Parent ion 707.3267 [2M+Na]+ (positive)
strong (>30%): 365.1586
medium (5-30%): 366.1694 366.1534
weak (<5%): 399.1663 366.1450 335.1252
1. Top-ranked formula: C18H22N4O3
2. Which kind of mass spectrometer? Bruker timsTOF Pro 2
3. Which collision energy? 40 eV
4. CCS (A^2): 260.4
